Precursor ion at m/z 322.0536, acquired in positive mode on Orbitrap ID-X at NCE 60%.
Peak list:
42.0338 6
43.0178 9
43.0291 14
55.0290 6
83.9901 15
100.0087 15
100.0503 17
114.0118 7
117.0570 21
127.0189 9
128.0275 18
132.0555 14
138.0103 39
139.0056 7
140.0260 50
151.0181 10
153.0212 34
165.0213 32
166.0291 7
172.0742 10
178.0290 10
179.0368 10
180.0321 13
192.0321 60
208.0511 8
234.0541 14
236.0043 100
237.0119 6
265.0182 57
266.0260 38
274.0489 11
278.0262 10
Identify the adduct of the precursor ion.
[M+H]+
Monoisotopic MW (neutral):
321.0451
Assign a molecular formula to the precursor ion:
C13H13ClN5OS+
Main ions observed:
266.0260 C10H9ClN5S+; 236.0043 C10H7ClN3S+; 165.0213 C8H6ClN2+; 153.0212 C7H6ClN2+; 140.0260 C7H7ClN+; 138.0103 C7H5ClN+; 128.0275 C4H6N3S+; 117.0570 C8H7N+
Deduce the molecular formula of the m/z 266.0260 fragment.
C10H9ClN5S+
Which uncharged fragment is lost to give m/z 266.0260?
C3H4O
Give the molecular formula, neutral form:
C13H12ClN5OS
What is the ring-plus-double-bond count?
10
Predicted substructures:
ketone; aniline nitrogen; thioether; benzene ring; aryl chloride
Proposed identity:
1-{[7-(3-chlorophenyl)-7,8-dihydro[1,2,4]triazolo[3,4-f][1,2,4]triazin-3-yl]sulfanyl}acetone
Best-matching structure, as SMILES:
CC(=O)CSc1nnc2n1N=CN(c1cccc(Cl)c1)C2
